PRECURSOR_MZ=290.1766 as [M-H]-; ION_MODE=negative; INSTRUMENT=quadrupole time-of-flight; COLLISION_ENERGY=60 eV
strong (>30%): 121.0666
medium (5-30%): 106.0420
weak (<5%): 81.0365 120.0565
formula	C17H25NO3
precursor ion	C17H24NO3-
smiles	Cc1cc(C)cc(OCCCN2CCCC(C(=O)O)C2)c1
